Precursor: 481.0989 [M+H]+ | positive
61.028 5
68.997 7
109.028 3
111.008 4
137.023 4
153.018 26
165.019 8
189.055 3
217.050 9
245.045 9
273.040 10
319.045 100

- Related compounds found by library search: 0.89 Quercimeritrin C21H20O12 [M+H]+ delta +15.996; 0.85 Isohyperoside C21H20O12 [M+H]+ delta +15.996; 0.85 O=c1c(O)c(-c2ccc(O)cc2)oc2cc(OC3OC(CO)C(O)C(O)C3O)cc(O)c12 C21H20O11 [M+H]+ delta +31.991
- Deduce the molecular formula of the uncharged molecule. C21H20O13
- Major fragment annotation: 319.045 C15H11O8+; 273.040 C14H9O6+; 153.018 C7H5O4+
- Mass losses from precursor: C6H10O5 (an anhydrohexose) to 319.045
- Which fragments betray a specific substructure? 153.018 = flavonoid A-ring RDA ion (1,3A+)
- What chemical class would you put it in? Flavonoid glycosides
- Natural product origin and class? Shikimates and Phenylpropanoids / Flavonoids / Flavonols
- What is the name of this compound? myricetin-3-O-hexoside
- SMILES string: OCC1OC(Oc2c(-c3cc(O)c(O)c(O)c3)oc3cc(O)cc(O)c3c2=O)C(O)C(O)C1O
- Natural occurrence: Betula pubescens, Betula pendula, Vitis vinifera and 58 more
- Instrument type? Orbitrap ID-X, MSn scans merged into one pseudo-MS2
- Energy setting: NCE 15/20/40/60 merged
